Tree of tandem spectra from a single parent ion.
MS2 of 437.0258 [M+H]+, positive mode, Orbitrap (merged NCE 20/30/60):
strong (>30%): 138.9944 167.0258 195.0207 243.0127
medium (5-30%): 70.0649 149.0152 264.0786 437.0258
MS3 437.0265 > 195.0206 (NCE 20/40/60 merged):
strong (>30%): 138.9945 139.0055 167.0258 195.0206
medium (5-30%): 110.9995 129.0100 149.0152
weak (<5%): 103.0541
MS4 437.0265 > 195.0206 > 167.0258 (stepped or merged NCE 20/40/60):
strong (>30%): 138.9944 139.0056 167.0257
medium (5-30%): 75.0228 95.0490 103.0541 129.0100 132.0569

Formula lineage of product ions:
C19H19BrClN2O3+ -(C9H11BrN2O)-> C10H8ClO2+ -(CO)-> C9H8ClO+
1. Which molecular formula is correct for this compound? C19H18BrClN2O3
2. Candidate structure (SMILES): O=C(CCC(=O)N1CCC(Oc2ccc(Br)cn2)C1)c1ccc(Cl)cc1
